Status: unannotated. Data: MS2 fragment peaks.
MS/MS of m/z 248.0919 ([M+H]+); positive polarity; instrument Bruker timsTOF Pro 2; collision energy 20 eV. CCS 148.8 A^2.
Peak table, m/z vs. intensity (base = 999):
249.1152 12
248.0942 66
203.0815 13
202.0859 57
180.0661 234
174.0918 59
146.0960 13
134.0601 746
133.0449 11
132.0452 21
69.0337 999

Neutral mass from [M+H]+: 248.0919 - 1.0073 = 247.0846 Da.
Entry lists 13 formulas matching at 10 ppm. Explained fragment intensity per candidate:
C13H13NO4 +0.7 ppm, 98%
C11H15F2NOS +1.5 ppm, 95%
C14H9N5 -4.7 ppm, 84%
C7H14N5O3P +4.8 ppm, 99%
C11H10FN5O -9.4 ppm, 89%
Candidate C13H13NO4 preferred (+0.7 ppm, RDBE 8); candidates such as C7H14N5O3P achieve the same coverage only with more heteroatom kinds.
Proposed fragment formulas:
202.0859 C12H12NO2+, loss of formic acid (or H2O + CO) (CH2O2)
180.0661 C9H10NO3+, loss of C4H4O
174.0918 C11H12NO+, loss of C2H2O3
134.0601 C8H8NO+, loss of C5H6O3
69.0337 C4H5O+, loss of C9H9NO3
Give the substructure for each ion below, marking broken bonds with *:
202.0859 *C1CN(C(=O)C2CC2)c2ccccc2O1
180.0661 *N1CC(C(=O)O)Oc2ccccc21
174.0918 *CN(C(=O)C1CC1)c1ccccc1*
134.0601 *C1CN(*)c2ccccc2O1
Annotation: O=C(O)C1CN(C(=O)C2CC2)c2ccccc2O1, C13H13NO4
